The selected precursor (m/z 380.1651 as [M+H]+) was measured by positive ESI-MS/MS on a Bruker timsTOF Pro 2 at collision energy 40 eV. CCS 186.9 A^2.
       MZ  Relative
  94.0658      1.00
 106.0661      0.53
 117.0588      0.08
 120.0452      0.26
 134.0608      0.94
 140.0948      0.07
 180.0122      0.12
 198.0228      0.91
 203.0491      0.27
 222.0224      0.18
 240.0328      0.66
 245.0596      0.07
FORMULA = C18H25N3O4S
SMILES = CC(C)N(C(=O)CS(=O)(=O)Cc1nc(C(C)(C)C)no1)c1ccccc1
